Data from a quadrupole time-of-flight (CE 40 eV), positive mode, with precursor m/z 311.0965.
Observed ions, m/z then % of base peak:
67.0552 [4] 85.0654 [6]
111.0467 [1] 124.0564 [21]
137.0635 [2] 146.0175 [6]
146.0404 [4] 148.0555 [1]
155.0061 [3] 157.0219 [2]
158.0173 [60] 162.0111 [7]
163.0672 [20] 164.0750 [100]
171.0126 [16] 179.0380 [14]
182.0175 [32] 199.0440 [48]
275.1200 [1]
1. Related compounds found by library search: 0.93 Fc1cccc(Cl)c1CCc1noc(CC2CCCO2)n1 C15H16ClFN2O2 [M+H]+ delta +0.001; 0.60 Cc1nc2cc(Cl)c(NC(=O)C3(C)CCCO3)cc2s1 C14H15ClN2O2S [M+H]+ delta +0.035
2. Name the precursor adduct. [M+H]+
3. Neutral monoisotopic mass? 310.0884
4. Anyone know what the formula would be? C15H16ClFN2O2
5. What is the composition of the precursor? C15H17ClFN2O2+
6. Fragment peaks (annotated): 199.0440 C9H9ClFN2+, 164.0750 C9H9FN2+, 163.0672 C9H8FN2+
7. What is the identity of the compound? 3-[2-(2-chloro-6-fluorophenyl)ethyl]-5-(oxan-3-yl)-1,2,4-oxadiazole
8. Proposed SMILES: Fc1cccc(Cl)c1CCc1noc(C2CCCOC2)n1
